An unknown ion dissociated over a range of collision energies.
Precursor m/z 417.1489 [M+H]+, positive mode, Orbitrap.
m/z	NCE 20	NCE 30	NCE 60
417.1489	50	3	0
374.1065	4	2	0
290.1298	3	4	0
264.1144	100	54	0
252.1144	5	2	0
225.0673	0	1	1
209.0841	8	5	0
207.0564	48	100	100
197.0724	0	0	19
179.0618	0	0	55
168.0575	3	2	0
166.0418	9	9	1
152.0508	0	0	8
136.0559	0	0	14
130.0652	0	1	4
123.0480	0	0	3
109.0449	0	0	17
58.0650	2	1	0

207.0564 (C10H8FN2O2+) becomes the base peak at high energy, while 264.1144 (C13H15FN3O2+) holds that role at low energy.
1. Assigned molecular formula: C21H22ClFN4O2
2. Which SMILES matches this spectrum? N1(c2ccc(F)c(C(=O)N3CCCN(c4ccccc4Cl)CC3)c2)CCNC1=O
